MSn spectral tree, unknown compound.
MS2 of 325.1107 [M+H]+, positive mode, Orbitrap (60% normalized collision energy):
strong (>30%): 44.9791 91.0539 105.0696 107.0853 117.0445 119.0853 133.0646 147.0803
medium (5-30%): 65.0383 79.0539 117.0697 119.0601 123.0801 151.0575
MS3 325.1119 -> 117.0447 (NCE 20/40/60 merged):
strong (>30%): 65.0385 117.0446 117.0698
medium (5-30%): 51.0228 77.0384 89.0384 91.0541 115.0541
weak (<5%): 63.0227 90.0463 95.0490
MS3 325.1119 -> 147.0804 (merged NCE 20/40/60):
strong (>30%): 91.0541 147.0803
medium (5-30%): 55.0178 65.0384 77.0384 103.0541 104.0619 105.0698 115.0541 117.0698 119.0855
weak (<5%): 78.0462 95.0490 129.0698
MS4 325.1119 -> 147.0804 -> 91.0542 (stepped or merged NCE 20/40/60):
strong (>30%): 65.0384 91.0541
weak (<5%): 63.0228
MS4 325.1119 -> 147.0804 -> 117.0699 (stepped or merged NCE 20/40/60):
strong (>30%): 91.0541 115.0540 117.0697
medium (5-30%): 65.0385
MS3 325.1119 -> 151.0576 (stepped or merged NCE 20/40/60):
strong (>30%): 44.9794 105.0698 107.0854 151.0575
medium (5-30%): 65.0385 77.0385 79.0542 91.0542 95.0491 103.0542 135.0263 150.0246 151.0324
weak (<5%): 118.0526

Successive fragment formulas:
C17H17N4OS+ -(C7H6N4S)-> C10H11O+ -(C3H4O)-> C7H7+
C17H17N4OS+ -(C7H6N4S)-> C10H11O+ -(CH2O)-> C9H9+
C17H17N4OS+ -(C8H6N4O)-> C9H11S+
- Formula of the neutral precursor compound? C17H16N4OS
- Predicted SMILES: Cc1ccc(C)c(C(=O)CSc2nnnn2-c2ccccc2)c1
